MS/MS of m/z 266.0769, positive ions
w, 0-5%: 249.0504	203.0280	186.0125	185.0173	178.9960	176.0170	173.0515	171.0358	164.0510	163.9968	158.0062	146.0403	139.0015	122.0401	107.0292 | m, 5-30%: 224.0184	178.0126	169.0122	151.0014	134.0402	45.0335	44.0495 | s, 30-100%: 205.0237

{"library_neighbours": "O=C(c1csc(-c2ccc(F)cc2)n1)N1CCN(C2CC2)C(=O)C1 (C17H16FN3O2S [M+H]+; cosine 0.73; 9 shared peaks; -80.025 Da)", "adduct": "[M+H]+", "formula": "C12H12FN3OS", "fragments": "205.0237 C10H6FN2S+; 203.0280 C10H7N2OS+; 178.0126 C9H5FNS+; 158.0062 C9H4NS+; 44.0495 C2H6N+", "groups": "amide; primary amine; benzene ring; thiazole; aryl fluoride", "smiles": "NCCNC(=O)c1ncsc1-c1cccc(F)c1", "instrument": "Orbitrap ID-X", "collision_energy": "NCE 60%"}
